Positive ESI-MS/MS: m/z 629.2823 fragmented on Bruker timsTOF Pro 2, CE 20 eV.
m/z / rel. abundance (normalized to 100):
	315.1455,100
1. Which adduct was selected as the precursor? [2M+H]+
2. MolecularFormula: C16H18N4O3
3. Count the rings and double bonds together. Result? 10
